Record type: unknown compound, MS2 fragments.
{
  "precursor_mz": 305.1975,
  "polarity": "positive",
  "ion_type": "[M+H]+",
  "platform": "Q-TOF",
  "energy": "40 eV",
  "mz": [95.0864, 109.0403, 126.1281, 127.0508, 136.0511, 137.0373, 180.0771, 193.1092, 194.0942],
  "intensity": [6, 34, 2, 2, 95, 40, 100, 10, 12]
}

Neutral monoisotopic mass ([M+H]+): 305.1975 - 1.0073 = 304.1902 Da
Against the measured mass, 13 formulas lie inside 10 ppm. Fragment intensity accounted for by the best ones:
C16H24N4O2 +1.0 ppm, 87%
C11H25ClN8 +3.8 ppm, 82%
C14H29N2O3P -4.5 ppm, 21%
m/z 194.0942 fits C9H12N3O2+ from C16H24N4O2 but has no sub-formula in C11H25ClN8.
Scoring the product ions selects C16H24N4O2 (mass error +1.0 ppm, RDBE 7).
Consistent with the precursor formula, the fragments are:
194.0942 C9H12N3O2+, loss of C7H13N
193.1092 C9H13N4O+, loss of C7H12O
180.0771 C8H10N3O2+, loss of C8H15N
136.0511 C6H6N3O+, loss of C10H19NO
109.0403 C5H5N2O+, loss of C11H20N2O
95.0864 C7H11+, loss of C9H14N4O2
Substructure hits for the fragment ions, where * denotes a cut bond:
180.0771 *CCN(*)C(=O)c1ncc(OC)cn1
109.0403 *c1ncc(OC)cn1
95.0864 *CC1(*)CCCCC1
Compound: COc1cnc(C(=O)N2CCN(C)CC23CCCCC3)nc1; Formula: C16H24N4O2
